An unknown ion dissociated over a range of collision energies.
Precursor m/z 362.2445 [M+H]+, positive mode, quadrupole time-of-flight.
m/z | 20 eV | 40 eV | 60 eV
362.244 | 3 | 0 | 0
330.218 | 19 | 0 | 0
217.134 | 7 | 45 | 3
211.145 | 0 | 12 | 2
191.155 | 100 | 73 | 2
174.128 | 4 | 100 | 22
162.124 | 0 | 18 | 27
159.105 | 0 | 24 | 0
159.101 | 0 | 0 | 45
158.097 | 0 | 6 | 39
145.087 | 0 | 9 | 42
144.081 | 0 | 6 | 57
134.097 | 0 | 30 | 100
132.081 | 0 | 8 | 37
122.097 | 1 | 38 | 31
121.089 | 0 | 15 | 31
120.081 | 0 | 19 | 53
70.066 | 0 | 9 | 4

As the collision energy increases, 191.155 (C12H19N2+) gives way to 134.097 (C9H12N+) as the dominant ion.
FRAGMENTS: 330.218 C19H28N3O2+, 217.134 C13H17N2O+, 211.145 C11H19N2O2+, 191.155 C12H19N2+, 174.128 C12H16N+, 159.105 C11H13N+, 158.097 C11H12N+, 144.081 C10H10N+
FORMULA: C20H31N3O3
SMILES: CCC1CN(C)c2ccccc2CN1C(=O)NCC1(OC)CCOCC1
